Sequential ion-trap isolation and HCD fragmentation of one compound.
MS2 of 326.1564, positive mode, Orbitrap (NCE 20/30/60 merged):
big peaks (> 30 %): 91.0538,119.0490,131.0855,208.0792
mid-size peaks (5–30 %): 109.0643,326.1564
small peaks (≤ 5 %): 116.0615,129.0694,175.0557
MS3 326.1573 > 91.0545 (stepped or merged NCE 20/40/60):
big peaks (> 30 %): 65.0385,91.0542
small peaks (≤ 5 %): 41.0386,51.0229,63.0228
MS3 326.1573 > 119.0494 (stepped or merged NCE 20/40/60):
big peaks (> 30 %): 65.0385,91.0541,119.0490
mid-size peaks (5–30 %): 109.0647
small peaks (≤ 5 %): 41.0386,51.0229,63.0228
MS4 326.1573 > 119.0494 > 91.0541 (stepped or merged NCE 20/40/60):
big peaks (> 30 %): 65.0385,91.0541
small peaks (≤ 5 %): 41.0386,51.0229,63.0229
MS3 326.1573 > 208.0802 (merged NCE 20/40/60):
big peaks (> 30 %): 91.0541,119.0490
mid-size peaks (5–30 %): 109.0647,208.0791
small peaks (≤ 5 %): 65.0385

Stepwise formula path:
C20H24NOS+ -(C13H17NOS)-> C7H7+
C20H24NOS+ -(C12H17NS)-> C8H7O+ -(CO)-> C7H7+
C20H24NOS+ -(C9H10)-> C11H14NOS+
Adduct: [M+H]+
Formula: C20H23NOS
Smiles: c1cccc(C)c1C(=O)N1CCSC(c2ccccc2C)CC1
